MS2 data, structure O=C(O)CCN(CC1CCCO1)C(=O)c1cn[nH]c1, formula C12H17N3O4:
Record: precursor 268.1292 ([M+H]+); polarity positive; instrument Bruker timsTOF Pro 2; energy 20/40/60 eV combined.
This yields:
Major: 95.0247, 114.0923, 174.1133, 268.1294
Moderate: 70.0651, 85.0647
Minor: 67.0542, 90.0558, 96.0815, 156.1035, 208.1105, 250.1170
